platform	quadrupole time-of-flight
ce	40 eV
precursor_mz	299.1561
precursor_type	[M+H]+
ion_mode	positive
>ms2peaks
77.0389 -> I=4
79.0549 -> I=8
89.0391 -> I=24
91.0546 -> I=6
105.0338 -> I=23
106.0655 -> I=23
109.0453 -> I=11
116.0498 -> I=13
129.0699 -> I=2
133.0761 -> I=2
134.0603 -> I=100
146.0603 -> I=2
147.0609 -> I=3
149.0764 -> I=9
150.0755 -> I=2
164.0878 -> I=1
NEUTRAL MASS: 298.1481
PRECURSOR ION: C18H20FN2O+
FRAGMENTS: 134.0603 C8H8NO+; 105.0338 C7H5O+; 89.0391 C7H5+
DIAGNOSTIC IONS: 109.0453 = fluorobenzyl; 105.0338 = benzoyl; 91.0546 = benzyl/tropylium; 77.0389 = phenyl
FORMULA: C18H19FN2O
RDBE: 10
GROUPS: amide; primary amine; benzene ring; aryl fluoride
SMILES: CC1c2c(F)cccc2CCN1C(=O)c1ccc(CN)cc1
